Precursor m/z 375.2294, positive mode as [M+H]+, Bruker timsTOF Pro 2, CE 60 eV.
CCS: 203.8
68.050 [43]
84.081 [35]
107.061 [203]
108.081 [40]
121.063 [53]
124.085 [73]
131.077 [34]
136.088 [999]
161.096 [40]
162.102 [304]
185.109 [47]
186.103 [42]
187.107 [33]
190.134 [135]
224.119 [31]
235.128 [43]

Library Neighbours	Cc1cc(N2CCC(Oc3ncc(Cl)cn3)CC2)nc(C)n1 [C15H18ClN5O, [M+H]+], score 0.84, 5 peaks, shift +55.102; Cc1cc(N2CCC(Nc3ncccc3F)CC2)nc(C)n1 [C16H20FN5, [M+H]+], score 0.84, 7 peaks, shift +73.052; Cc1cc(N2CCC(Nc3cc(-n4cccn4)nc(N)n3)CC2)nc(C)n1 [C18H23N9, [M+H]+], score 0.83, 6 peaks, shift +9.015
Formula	C22H26N6
Fragments	190.134 C11H16N3+; 186.103 C11H12N3+; 162.102 C9H12N3+; 136.088 C7H10N3+; 124.085 C6H10N3+; 121.063 C6H7N3+; 107.061 C6H7N2+; 68.050 C4H6N+
Diagnostic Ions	84.081 = tetrahydropyridinium (piperidine type)
Smiles	CCc1cc(N2CCC(Nc3ccnc(Cc4ccccc4)n3)CC2)ncn1
Name	2-benzyl-N-[1-(6-ethylpyrimidin-4-yl)piperidin-4-yl]pyrimidin-4-amine
